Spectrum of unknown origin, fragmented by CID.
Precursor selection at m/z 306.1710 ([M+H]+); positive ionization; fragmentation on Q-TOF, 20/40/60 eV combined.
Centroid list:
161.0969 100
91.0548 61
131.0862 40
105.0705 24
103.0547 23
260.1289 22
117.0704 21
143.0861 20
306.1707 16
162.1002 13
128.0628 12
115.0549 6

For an [M+H]+ ion, the uncharged species has mass 306.1710 - 1.0073 = 305.1637 Da.
Within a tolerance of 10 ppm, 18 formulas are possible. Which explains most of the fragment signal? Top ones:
C17H23NO4 +3.3 ppm, 96%
C15H20FN5O -4.8 ppm, 90%
C17H24ClN3 -7.1 ppm, 90%
C10H20FN7O3 +8.4 ppm, 74%
Checked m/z 260.1289 again - fits C15H18NO3+ under C17H23NO4, nothing fits under C17H24ClN3.
Formula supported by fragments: C17H23NO4, +3.3 ppm, RDBE 7.
Major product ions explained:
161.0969 C11H13O+, loss of C6H11NO3
131.0862 C10H11+, loss of C7H13NO4
105.0705 C8H9+, loss of C9H15NO4
103.0547 C8H7+, loss of C9H17NO4
91.0548 C7H7+, loss of C10H17NO4
Pretty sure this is ethyl 3-[(4-phenyloxan-4-yl)formamido]propanoate, C17H23NO4, SMILES CCOC(=O)CCNC(=O)C1(c2ccccc2)CCOCC1.
